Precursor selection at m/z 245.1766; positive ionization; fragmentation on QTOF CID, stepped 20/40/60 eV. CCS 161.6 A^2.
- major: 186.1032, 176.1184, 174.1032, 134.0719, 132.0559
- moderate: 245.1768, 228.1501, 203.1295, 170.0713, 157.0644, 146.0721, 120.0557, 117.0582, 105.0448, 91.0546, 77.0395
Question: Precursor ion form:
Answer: [M+H]+
Question: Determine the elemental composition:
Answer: C14H20N4
Question: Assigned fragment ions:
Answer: 203.1295 C11H15N4+; 186.1032 C11H12N3+; 176.1184 C10H14N3+; 174.1032 C10H12N3+; 157.0644 C9H7N3+; 146.0721 C8H8N3+; 134.0719 C7H8N3+; 132.0559 C7H6N3+
Question: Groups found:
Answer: secondary amine, pyridine, pyrazole
Question: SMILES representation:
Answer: C=C(C)CNCc1cnc2c(cnn2C(C)C)c1
